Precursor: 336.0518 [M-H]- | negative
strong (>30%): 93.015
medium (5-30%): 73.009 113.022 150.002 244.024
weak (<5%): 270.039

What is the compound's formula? C16H13F2NO3S. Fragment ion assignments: 113.022 C6H3F2-, 93.015 C6H2F-, 73.009 C6H-. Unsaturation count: 10. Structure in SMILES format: O=C(Nc1sc2c(c1C(=O)O)CCCC2)c1c(F)cccc1F. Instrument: Bruker timsTOF Pro 2. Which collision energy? 60 eV. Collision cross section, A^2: 175.1.
